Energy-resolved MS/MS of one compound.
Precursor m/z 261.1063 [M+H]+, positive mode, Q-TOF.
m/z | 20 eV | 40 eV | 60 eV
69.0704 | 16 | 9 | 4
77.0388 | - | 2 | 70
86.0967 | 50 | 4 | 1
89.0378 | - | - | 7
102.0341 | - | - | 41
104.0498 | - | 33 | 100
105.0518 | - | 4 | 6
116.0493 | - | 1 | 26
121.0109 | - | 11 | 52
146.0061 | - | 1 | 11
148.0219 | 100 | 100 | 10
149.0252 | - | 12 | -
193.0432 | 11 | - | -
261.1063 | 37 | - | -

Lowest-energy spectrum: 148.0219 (C8H6NS+) on top. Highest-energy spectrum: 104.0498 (C7H6N+) on top.
Fragments	193.0432 C9H9N2OS+, 148.0219 C8H6NS+, 146.0061 C8H4NS+, 121.0109 C7H5S+, 104.0498 C7H6N+, 102.0341 C7H4N+, 86.0967 C5H12N+, 77.0388 C6H5+
Formula	C14H16N2OS
Smiles	N#Cc1cccc(SCC(=O)NCC2CCC2)c1
